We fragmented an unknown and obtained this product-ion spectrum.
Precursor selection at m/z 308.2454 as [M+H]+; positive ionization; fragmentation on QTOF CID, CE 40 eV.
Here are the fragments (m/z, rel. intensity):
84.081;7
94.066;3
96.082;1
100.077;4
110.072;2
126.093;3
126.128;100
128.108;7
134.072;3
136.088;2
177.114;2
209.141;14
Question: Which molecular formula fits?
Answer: C16H29N5O
Question: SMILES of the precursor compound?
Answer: COC1CC(c2nc(C)n[nH]2)N(CCN2CCC(C)CC2)C1
